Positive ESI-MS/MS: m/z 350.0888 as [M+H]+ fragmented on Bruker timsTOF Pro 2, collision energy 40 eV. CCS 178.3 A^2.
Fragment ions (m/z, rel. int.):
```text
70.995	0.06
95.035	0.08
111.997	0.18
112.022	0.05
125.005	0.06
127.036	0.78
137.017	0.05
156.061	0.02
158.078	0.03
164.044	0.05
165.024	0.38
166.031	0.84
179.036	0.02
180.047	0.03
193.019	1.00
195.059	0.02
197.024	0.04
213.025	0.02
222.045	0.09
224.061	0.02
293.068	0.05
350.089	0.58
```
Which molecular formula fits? C15H13F2N5OS
SMILES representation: Cc1nc(-c2nnc[nH]2)sc1C(=O)N(C)Cc1ccc(F)cc1F
